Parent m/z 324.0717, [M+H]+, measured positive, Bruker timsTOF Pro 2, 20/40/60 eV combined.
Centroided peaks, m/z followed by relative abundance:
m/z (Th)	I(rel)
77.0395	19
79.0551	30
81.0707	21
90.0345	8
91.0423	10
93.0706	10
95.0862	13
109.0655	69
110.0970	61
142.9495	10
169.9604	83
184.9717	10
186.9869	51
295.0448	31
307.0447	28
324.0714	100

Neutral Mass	323.0633
Formula	C14H18BrN3O
Groups	amide, secondary amine, pyridine, aryl bromide
Smiles	O=C(NCc1ccc(Br)cn1)C1NCC12CCCC2
